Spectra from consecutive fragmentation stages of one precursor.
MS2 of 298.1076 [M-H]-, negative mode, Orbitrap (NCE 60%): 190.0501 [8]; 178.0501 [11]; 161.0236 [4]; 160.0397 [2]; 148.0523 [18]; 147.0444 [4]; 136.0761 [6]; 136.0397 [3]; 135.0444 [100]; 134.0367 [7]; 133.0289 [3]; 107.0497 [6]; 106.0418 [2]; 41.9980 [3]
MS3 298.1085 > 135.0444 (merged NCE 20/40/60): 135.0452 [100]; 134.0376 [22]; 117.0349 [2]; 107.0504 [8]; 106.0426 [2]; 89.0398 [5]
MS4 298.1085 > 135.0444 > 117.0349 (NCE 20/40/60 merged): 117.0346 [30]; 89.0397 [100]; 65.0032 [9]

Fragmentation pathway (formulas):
C17H16NO4- -(C9H9NO2)-> C8H7O2- -(H2O)-> C8H5O-
FORMULA	C17H17NO4
CLASS	Cinnamic acids and derivatives
SMILES	O=C(C=Cc1ccc(O)c(O)c1)NCCc1ccc(O)cc1
NAME	n-trans-caffeoyltyramine
